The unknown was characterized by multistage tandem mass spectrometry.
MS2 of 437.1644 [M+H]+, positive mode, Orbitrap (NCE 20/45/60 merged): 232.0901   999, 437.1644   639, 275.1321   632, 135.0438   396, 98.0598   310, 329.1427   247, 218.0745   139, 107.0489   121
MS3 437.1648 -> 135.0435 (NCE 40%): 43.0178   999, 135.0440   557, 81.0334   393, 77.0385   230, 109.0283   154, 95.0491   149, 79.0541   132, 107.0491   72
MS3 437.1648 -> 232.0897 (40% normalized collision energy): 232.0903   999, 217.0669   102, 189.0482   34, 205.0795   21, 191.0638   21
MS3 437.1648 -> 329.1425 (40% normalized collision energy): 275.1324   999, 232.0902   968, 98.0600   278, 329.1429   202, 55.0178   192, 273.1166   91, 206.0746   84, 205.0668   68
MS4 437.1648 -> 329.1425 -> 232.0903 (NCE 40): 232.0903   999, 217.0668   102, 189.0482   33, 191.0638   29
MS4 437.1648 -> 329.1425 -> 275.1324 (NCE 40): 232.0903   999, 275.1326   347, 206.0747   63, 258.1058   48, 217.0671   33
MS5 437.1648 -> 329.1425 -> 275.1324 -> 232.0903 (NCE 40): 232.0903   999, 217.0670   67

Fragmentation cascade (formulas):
C23H25N4O3S+ -(C15H18N4OS)-> C8H7O2+
C23H25N4O3S+ -(C11H11NO3)-> C12H14N3S+
C23H25N4O3S+ -(C6H4O2)-> C17H21N4OS+ -(C5H7NO)-> C12H14N3S+
C23H25N4O3S+ -(C6H4O2)-> C17H21N4OS+ -(C3H2O)-> C14H19N4S+ -(C2H5N)-> C12H14N3S+
Q: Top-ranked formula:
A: C23H24N4O3S
Q: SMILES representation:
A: CCc1csc(-c2ccc(N3CCN(C(=O)C4COc5ccccc5O4)CC3)nc2)n1
Q: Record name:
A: 1-(2,3-DIHYDRO-1,4-BENZODIOXINE-2-CARBONYL)-4-[5-(4-ETHYL-1,3-THIAZOL-2-YL)PYRIDIN-2-YL]PIPERAZINE
